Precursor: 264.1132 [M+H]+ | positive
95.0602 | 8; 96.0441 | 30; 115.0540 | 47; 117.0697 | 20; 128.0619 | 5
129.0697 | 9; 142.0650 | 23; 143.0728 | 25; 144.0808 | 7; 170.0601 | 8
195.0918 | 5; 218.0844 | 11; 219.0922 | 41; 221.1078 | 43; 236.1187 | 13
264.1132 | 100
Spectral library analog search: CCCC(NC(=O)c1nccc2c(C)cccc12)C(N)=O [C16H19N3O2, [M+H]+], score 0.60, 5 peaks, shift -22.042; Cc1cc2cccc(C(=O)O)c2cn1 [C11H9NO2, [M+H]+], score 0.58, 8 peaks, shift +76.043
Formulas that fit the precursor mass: C16H13N3O (+0.2 ppm), C8H15ClFN7 (-0.9 ppm), C8H17N5O3S (+2.7 ppm), C13H14FN3O2 (-4.1 ppm); 6 CHNOPSFCl formulas within 5 ppm
What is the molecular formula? C16H13N3O
Assigned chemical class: Pyrazolylpyridines
Proposed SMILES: O=c1c2c([nH]n1-c1ccccn1)CCc1ccccc1-2
What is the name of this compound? DMT1 blocker 2
Instrument: Orbitrap ID-X
Energy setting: NCE 20/45/60 merged
